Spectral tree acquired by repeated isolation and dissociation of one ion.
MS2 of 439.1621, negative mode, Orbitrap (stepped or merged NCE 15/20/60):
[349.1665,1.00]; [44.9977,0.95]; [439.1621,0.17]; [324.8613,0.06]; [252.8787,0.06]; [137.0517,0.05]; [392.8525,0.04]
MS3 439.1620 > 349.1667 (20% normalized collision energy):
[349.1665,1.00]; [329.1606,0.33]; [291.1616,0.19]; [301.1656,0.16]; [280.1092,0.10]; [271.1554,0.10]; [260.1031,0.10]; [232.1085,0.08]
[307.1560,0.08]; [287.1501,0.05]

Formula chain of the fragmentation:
C19H24FN4O7- -(C2H2O4)-> C17H22FN4O3-
1. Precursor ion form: [M+HCOO]-
2. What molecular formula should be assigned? C18H23FN4O5
3. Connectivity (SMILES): CC(=O)NCC1CN(c2ccc(N3CCN(C(=O)CO)CC3)c(F)c2)C(=O)O1
4. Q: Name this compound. Eperezolid
